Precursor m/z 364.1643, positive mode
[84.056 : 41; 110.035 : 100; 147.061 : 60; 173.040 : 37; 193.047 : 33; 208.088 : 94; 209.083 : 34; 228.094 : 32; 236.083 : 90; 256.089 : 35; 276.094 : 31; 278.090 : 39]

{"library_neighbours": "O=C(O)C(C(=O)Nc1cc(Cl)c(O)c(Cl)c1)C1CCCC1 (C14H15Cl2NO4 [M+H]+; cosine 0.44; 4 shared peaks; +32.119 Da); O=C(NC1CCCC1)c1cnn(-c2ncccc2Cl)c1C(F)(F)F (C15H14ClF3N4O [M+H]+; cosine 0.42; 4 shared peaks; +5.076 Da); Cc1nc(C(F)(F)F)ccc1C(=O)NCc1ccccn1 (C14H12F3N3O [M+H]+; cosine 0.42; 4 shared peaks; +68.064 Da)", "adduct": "[M+H]+", "formula": "C19H20F3N3O", "precursor_ion": "C19H21F3N3O+", "fragments": "278.090 C14H11F3N3+; 236.083 C14H10N3O+; 147.061 C10H8F+; 110.035 C4H4N3O+; 84.056 C3H6N3+", "smiles": "O=C(Nc1ccnn1C1CCCC1)C1CC1c1ccccc1C(F)(F)F", "instrument": "Bruker timsTOF Pro 2", "collision_energy": "40 eV", "ccs": "180.8"}
